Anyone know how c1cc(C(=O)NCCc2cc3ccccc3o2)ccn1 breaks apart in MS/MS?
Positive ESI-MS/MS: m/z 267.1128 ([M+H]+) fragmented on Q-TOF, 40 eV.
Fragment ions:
intense, above 30% of base peak: 79.0416 [C5H5N+] 135.0558 [C7H7N2O+]
moderate, 5-30%: 107.0368 [C6H5NO+] 117.0700 [C9H9+] 123.0556 [C6H7N2O+]
faint, below 5%: 78.0336 [C5H4N+] 95.0606 [C5H7N2+] 106.0285 [C6H4NO+] 115.0541 [C9H7+] 145.0651 [C10H9O+]
Ion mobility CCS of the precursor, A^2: 163.9
